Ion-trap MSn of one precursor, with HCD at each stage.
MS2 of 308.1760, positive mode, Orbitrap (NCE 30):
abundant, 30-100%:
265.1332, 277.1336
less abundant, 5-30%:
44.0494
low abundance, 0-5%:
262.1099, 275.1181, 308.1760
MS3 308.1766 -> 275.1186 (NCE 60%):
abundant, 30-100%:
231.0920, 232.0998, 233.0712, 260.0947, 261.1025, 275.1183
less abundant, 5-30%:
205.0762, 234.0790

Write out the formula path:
C19H22N3O+ -(CH7N)-> C18H15N2O+
{"adduct": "[M+H]+", "formula": "C19H21N3O", "class": "Benzazepines", "smiles": "CN1CCC(=C2c3ccccc3CCn3c(C=O)cnc32)CC1", "name": "Alcaftadine"}
